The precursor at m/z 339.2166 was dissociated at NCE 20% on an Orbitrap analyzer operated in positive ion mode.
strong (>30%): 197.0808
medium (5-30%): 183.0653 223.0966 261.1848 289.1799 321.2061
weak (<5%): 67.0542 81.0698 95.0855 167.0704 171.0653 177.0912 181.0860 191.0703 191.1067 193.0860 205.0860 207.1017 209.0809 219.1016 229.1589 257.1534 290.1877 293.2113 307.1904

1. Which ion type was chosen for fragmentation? [M+H]+
2. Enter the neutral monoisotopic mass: 338.2093
3. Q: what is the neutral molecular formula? C19H30O5
4. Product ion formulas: 321.2061 C19H29O4+, 289.1799 C18H25O3+, 197.0808 C10H13O4+
5. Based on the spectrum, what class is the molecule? Lipids and lipid-like molecules > Prenol lipids > Quinone and hydroquinone lipids
6. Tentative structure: COC1=C(OC)C(=O)C(CCCCCCCCCCO)=C(C)C1=O
7. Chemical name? idebenone
